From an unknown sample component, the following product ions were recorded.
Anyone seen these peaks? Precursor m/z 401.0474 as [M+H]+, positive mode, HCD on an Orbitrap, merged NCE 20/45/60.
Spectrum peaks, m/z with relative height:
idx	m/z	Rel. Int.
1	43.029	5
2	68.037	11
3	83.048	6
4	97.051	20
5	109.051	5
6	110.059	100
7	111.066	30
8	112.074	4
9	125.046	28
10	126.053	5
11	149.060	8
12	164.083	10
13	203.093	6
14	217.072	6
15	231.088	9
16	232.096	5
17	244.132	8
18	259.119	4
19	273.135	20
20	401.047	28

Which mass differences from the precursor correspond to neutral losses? HI (hydrogen iodide) to 273.135
Proposed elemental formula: C14H17IN4O2
Candidate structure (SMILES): COc1cc(C(C)C)c(Oc2cnc(N)nc2N)cc1I
